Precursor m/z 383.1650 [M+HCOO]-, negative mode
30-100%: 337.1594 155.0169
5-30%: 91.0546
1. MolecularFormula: C17H26N2O3S
2. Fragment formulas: 337.1594 C17H25N2O3S-; 155.0169 C7H7O2S-; 91.0546 C7H7-
3. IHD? 6
4. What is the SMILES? Cc1ccc(S(=O)(=O)CCC(=O)NC2CCNCC2(C)C)cc1
5. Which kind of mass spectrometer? Bruker timsTOF Pro 2
6. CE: 20/40/60 eV combined
7. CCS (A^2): 191.4
